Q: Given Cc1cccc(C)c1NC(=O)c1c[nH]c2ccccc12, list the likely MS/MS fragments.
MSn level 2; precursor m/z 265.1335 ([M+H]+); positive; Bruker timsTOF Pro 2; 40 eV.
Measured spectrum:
low [below 5%]: 118.0658 [C8H8N+] / 105.0703 [C8H9+] / 89.0393 [C7H5+]
mid [5-30%]: 107.0736 [C7H9N+] / 122.0971 [C8H12N+] / 116.0500 [C8H6N+] / 106.0662 [C7H8N+]
high [above 30% of base peak]: 144.0448 [C9H6NO+]
